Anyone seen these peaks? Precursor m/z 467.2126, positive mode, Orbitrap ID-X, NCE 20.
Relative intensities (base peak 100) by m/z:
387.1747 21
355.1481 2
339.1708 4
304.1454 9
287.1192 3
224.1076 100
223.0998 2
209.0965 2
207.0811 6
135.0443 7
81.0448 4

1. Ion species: [M+H]+
2. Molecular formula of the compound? C25H30N4O3S
3. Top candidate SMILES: COC(=O)C(CCSC)NC(=O)c1ccc(CNCc2cnc[nH]2)cc1-c1ccccc1C
